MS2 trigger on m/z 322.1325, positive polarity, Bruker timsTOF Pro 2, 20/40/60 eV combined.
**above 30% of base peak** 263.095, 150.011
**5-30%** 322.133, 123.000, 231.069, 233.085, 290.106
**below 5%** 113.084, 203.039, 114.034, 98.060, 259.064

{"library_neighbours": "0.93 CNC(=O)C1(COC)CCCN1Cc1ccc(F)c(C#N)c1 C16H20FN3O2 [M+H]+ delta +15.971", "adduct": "[M+H]+", "candidate_formulas": "C14H19N5O2S (-2.2 ppm), C16H20ClN3O2 (+2.6 ppm), C15H20N3O3P (+3.1 ppm), C17H23NOS2 (+9.7 ppm); 45 CHNOPSFCl formulas within 10 ppm", "formula": "C16H20ClN3O2", "fragments": "290.106 C15H17ClN3O+; 263.095 C14H16ClN2O+; 233.085 C13H14ClN2+; 231.069 C13H12ClN2+; 203.039 C11H8ClN2+; 150.011 C8H5ClN+; 123.000 C7H4Cl+; 113.084 C6H11NO+", "smiles": "CNC(=O)C1(COC)CCCN1Cc1ccc(Cl)cc1C#N"}
